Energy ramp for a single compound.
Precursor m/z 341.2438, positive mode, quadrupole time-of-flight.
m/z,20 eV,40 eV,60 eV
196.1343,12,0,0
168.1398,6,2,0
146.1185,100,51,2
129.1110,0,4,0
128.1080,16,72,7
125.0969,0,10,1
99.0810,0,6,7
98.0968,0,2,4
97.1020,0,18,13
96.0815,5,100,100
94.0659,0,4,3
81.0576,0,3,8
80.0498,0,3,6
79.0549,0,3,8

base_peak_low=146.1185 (C7H16NO2+); base_peak_high=96.0815 (C6H10N+)
How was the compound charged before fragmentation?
[M+H]+
Can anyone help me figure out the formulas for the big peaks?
196.1343 C11H18NO2+, 146.1185 C7H16NO2+, 128.1080 C7H14NO+, 125.0969 C8H13O+, 97.1020 C7H13+, 96.0815 C6H10N+
Which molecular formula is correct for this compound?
C18H32N2O4
Structure, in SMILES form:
COCC1(O)CCN(C(=O)C(C)NC(=O)CC2CCCCC2)CC1
Which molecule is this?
2-cyclohexyl-N-{1-[4-hydroxy-4-(methoxymethyl)piperidin-1-yl]-1-oxopropan-2-yl}acetamide
